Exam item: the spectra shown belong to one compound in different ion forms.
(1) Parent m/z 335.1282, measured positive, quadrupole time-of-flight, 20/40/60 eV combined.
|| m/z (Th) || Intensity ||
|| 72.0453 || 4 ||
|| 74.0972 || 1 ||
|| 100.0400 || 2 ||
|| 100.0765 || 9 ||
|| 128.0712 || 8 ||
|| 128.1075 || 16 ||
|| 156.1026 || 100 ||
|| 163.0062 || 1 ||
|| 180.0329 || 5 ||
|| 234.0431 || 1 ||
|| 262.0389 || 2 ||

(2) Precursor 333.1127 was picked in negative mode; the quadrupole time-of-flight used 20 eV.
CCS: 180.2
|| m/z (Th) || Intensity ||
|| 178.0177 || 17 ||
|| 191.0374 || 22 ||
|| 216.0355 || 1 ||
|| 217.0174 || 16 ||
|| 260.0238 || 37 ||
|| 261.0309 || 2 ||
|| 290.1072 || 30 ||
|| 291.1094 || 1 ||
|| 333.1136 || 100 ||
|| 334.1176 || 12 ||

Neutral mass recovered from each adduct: 334.1209 from 335.1282 as [M+H]+, 334.1200 from 333.1127 as [M-H]-.
- What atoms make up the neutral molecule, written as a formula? C16H19ClN4O2
- Note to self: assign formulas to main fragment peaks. from the [M+H]+ precursor, 180.0329 C8H7ClN3+; 156.1026 C8H14NO2+; 128.1075 C7H14NO+; 128.0712 C6H10NO2+; 100.0765 C5H10NO+
- Best-matching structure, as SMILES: CCN(CC)C(=O)CCC(=O)Nc1ccc2cc(Cl)cnc2n1
